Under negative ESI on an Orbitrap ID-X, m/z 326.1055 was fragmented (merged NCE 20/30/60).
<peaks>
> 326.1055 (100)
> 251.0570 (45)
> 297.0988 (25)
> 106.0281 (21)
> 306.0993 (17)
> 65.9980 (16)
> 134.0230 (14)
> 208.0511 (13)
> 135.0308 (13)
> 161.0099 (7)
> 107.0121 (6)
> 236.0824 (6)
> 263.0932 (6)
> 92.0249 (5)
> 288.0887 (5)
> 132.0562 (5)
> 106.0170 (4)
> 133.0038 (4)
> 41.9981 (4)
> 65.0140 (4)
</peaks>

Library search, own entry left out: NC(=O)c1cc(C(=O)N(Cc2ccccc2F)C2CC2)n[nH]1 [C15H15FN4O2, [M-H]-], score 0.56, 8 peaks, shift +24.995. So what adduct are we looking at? [M-H]-. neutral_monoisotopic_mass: 327.1132. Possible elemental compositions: C16H14FN5O2 (-1.2 ppm), C17H18N3O2P (-2.7 ppm), C19H21NS2 (+3.8 ppm), C11H23ClN3O4P (+4.0 ppm), C10H20Cl2FN7 (-4.1 ppm); 26 CHNOPSFCl formulas within 5 ppm. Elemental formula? C16H14FN5O2. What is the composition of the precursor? C16H13FN5O2-. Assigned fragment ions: 306.0993 C16H12N5O2-; 288.0887 C16H10N5O-; 251.0570 C13H7N4O2-; 161.0099 C6HN4O2-; 135.0308 C5H3N4O-; 134.0230 C5H2N4O-; 106.0281 C4H2N4-; 41.9981 CNO-. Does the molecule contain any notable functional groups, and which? amide; benzene ring; pyrazole; pyrimidine; aryl fluoride. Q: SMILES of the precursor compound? O=C(c1[nH]nc2c(=O)[nH]cnc12)N(Cc1ccccc1F)C1CC1.
